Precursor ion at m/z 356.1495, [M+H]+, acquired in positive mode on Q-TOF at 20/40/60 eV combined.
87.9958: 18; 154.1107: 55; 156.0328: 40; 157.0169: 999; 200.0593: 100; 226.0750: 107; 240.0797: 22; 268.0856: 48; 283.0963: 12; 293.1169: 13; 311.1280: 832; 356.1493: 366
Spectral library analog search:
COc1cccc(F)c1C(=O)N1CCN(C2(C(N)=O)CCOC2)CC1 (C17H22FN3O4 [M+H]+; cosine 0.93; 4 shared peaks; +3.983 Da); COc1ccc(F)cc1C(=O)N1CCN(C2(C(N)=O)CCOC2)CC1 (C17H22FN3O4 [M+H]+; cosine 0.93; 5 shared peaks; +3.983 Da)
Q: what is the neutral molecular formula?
C15H22ClN5O3
Compound:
3-[4-(4-chloro-1,5-dimethyl-1H-pyrazole-3-carbonyl)piperazin-1-yl]oxolane-3-carboxamide
Proposed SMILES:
Cc1c(Cl)c(C(=O)N2CCN(C3(C(N)=O)CCOC3)CC2)nn1C
